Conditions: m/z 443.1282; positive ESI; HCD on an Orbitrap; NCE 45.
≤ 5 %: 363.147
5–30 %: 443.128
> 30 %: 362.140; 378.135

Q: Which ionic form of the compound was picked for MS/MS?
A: [M+H]+
Q: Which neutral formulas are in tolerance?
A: C23H18N6O2S (-0.6 ppm), C22H23Cl2F3N2 (+4.3 ppm), C18H28ClFO7S (-4.3 ppm); 152 CHNOPSFCl formulas within 5 ppm
Q: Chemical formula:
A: C23H18N6O2S
Q: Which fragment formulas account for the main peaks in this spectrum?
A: 363.147 C23H17N5+; 362.140 C23H16N5+
Q: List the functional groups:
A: aniline nitrogen, sulfonamide, benzene ring, imidazole, pyrimidine
Q: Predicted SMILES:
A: NS(=O)(=O)c1ccc(Nc2nc(-c3cccc(-c4ccccc4)c3)c3[nH]cnc3n2)cc1
Q: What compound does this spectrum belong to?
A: CDK2 inhibitor 73
